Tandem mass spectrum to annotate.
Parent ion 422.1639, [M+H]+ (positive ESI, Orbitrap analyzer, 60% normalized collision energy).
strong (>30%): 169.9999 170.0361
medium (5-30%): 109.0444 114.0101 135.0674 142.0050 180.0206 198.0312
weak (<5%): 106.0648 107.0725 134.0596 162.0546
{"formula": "C21H25ClFN3O3", "groups": "amide, tertiary amine, aniline nitrogen, benzene ring, morpholine, aryl fluoride, aryl chloride", "smiles": "CCOc1cc(N)c(Cl)cc1C(=O)NCC1CN(Cc2ccc(F)cc2)CCO1", "name": "Mosapride"}
